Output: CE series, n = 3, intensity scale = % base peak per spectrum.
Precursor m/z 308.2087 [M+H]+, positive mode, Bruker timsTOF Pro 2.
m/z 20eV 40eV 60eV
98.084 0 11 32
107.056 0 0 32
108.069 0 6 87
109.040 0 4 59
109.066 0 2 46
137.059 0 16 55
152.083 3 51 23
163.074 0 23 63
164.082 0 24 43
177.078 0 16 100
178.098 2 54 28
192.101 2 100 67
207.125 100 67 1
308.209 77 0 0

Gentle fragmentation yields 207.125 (C10H15N4O+) as the main ion, while stronger fragmentation makes 177.078 (C8H9N4O+) the main ion.
- Identify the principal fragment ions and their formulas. 207.125 C10H15N4O+, 178.098 C9H12N3O+, 177.078 C8H9N4O+, 164.082 C8H10N3O+, 152.083 C7H10N3O+, 109.040 C5H5N2O+, 108.069 C6H8N2+, 98.084 C5H10N2+
- Deduce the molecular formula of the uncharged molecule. C15H25N5O2
- Assigned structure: CCC(C)NC(=O)CN1CCN(c2cncc(OC)n2)CC1
